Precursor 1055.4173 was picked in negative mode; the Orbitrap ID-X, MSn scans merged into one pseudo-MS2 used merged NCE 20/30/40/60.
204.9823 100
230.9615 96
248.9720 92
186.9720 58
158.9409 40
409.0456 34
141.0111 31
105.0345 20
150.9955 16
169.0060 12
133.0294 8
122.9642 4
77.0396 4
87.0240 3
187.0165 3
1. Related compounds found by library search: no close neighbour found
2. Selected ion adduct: [M-H]-
3. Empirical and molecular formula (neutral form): C52H74Cl2O18
4. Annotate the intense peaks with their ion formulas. 409.0456 C16H19Cl2O8-; 248.9720 C9H7Cl2O4-; 230.9615 C9H5Cl2O3-; 204.9823 C8H7Cl2O2-; 186.9720 C8H5Cl2O-; 169.0060 C8H6ClO2-
5. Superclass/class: Phenylpropanoids and polyketides / Macrolides and analogues
6. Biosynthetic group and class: Polyketides / Macrolides
7. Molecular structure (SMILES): CCc1c(Cl)c(O)c(Cl)c(O)c1C(=O)OC1C(C)OC(OCC2=CC=CCC(O)C(C)=CC(CC)C(OC3OC(C)(C)C(OC(=O)C(C)C)C(O)C3O)C(C)=CC(C)=CCC(C(C)O)OC2=O)C(OC)C1O
8. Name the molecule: Fidaxomicin
9. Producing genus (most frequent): Dactylosporangium
